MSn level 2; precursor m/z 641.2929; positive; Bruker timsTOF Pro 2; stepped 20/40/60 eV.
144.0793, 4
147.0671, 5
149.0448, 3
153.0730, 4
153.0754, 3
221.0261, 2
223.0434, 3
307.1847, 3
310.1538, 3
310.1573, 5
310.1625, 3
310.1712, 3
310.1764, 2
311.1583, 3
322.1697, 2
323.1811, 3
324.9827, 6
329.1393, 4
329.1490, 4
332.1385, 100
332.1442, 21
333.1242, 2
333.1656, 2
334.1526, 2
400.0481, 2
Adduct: [2M+Na]+
Formula: C15H23N3O2S
Groups: amide; lactam; secondary amine; piperazine; thiophene
Smiles: CC(C)(C)C(NCC(=O)N1CCNC(=O)C1)c1cccs1
